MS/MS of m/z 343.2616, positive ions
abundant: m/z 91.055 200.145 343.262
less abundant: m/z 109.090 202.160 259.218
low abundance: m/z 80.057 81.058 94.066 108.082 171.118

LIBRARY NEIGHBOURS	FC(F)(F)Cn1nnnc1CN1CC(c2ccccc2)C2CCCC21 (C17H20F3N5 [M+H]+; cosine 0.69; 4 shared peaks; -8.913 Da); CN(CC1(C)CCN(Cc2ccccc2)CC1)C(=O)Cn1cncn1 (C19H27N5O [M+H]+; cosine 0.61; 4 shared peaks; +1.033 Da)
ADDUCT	[M+H]+
NEUTRAL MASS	342.2532
FORMULA	C19H30N6
GROUPS	tertiary amine; benzene ring; piperidine
SMILES	CC(c1nnnn1C)N(C)CC1(C)CCN(Cc2ccccc2)CC1
INSTRUMENT	Bruker timsTOF Pro 2
COLLISION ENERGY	20/40/60 eV combined
CCS	179.4
